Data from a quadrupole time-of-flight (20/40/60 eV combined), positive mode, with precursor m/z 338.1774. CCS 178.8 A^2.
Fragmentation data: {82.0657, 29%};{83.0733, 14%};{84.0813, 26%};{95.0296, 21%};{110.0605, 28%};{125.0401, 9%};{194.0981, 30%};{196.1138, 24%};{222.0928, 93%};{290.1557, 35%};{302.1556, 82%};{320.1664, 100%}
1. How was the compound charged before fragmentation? [M+H]+
2. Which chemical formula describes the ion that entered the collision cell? C18H25FNO4+
3. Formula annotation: C18H24FNO4
4. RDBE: 7
5. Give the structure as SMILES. O=C(CC1(O)CCOCC1)N1CCCC1COc1ccc(F)cc1
